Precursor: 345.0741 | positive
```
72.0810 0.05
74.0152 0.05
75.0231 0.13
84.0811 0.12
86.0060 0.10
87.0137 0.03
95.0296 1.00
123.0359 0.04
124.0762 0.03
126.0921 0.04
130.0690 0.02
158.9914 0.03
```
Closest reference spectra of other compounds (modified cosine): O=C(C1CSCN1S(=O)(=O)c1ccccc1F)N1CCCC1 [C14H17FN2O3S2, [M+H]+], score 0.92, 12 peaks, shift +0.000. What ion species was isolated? [M+H]+. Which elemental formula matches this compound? C14H17FN2O3S2. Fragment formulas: 95.0296 C6H4F+, 84.0811 C5H10N+, 75.0231 C6H3+. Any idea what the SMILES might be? O=C(C1CSCN1S(=O)(=O)c1ccc(F)cc1)N1CCCC1. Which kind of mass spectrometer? Bruker timsTOF Pro 2. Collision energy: 60 eV. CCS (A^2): 171.3.
